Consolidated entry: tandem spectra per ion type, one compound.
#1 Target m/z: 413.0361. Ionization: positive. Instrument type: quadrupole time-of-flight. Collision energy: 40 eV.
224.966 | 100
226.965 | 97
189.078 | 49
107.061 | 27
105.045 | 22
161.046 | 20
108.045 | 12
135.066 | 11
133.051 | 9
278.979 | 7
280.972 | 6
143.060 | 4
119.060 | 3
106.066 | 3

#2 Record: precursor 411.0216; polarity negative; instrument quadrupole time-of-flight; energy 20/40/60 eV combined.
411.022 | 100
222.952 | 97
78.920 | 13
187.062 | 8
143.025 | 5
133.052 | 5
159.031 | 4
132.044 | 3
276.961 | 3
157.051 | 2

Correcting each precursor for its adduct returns 412.0288 from 413.0361 as [M+H]+, 412.0289 from 411.0216 as [M-H]-.
1. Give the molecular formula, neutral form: C17H13BrN6O2
2. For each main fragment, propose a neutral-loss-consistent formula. from the [M+H]+ precursor, 224.966 C8H6BrN2O+; 189.078 C9H9N4O+; 161.046 C7H5N4O+; 135.066 C6H7N4+; 133.051 C6H5N4+
3. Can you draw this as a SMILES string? O=C(CCn1cnc2ccc(Br)cc2c1=O)Nc1ccc2[nH]nnc2c1
4. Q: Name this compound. N-(1H-1,2,3-benzotriazol-5-yl)-3-(6-bromo-4-oxo-3,4-dihydroquinazolin-3-yl)propanamide
